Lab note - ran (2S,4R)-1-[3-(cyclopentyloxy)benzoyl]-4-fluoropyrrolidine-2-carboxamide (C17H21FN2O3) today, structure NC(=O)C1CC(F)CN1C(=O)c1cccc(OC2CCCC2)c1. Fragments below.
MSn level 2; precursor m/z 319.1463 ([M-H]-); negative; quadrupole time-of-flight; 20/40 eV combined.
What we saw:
204.100; 9%
204.104; 10%
204.108; 10%
256.135; 16% [C16H18NO2-]
299.141; 100% [C17H19N2O3-]
